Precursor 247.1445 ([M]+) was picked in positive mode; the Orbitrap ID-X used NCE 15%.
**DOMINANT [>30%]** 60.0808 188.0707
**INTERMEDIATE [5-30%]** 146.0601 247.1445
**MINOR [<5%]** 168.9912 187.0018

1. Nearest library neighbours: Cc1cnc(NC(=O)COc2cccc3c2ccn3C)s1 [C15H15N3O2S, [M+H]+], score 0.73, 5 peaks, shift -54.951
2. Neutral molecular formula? C14H19N2O2+
3. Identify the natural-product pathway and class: Alkaloids > Tryptophan alkaloids
4. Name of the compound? Hypaphorine
5. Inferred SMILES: C[N+](C)(C)C(Cc1c[nH]c2ccccc12)C(=O)O
6. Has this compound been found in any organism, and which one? Erythrina suberosa, Pisolithus tinctorius, Pisolithus arhizus and 10 more
